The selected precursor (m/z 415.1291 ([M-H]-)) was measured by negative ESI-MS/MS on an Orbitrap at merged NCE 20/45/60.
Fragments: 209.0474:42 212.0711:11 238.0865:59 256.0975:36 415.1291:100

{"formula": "C24H20N2O5", "name": "N-(1,3-BENZODIOXOL-5-YLMETHYL)-10-ETHYL-11-OXO-10,11-DIHYDRODIBENZO[B,F][1,4]OXAZEPINE-8-CARBOXAMIDE", "smiles": "CCN1C(=O)c2ccccc2Oc2ccc(C(=O)NCc3ccc4c(c3)OCO4)cc21"}
